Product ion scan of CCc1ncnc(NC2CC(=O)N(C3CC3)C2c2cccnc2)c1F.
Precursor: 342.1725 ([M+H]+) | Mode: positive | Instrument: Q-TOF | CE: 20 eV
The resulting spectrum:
M/Z & Height \\
142.078 & 0.29 \\
173.108 & 0.16 \\
201.103 & 0.80 \\
342.173 & 1.00 \\
CCS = 187.6
